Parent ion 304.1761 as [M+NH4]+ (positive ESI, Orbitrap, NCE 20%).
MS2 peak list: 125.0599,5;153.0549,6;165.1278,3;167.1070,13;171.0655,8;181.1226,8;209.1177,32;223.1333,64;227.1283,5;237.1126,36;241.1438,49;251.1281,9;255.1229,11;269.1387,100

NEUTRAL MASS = 286.1416
PRECURSOR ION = C14H26NO6+
FRAGMENTS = 269.1387 C14H21O5+, 241.1438 C13H21O4+, 223.1333 C13H19O3+
FORMULA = C14H22O6
RDBE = 4
CLASS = Lipids and lipid-like molecules > Fatty Acyls > Fatty alcohols
GROUPS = ester, lactone, ketone, alcohol, methoxy
NAME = methyl 2-ethyl-4-[(3R,4R,5S)-5-hydroxy-4,5-dimethyl-2-oxooxolan-3-yl]-2-methyl-3-oxobutanoate
SMILES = CCC(C)(C(=O)CC1C(=O)OC(C)(O)C1C)C(=O)OC
MAIN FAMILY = Pleosporaceae
